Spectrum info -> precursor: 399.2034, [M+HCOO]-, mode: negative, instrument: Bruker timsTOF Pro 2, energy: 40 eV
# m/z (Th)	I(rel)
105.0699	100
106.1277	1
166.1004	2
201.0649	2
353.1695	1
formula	C20H26N4O2
name	N-{[(2S,3R)-1-methyl-2-(1-methyl-1H-imidazol-2-yl)-6-oxopiperidin-3-yl]methyl}-2-(2-methylphenyl)acetamide
smiles	Cc1ccccc1CC(=O)NCC1CCC(=O)N(C)C1c1nccn1C
